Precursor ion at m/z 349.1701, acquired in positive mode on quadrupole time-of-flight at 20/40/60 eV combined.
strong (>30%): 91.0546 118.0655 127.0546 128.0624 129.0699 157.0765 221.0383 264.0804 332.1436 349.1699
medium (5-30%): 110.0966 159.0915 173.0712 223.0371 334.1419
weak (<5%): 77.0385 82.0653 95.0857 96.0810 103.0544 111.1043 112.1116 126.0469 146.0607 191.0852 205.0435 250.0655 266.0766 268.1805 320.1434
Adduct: [M+H]+
Precursor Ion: C17H25N4O2S+
Fragments: 332.1436 C17H22N3O2S+, 264.0804 C12H14N3O2S+, 221.0383 C10H9N2O2S+
Neutral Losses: H3N (ammonia) to 332.1436
Formula: C17H24N4O2S
Groups: primary amine, sulfonamide, benzene ring, piperidine, pyrazole
Smiles: Cc1ccc(-n2cc(S(=O)(=O)N3CCCC(C(C)N)C3)cn2)cc1
Name: 1-(1-{[1-(4-methylphenyl)-1H-pyrazol-4-yl]sulfonyl}piperidin-3-yl)ethan-1-amine
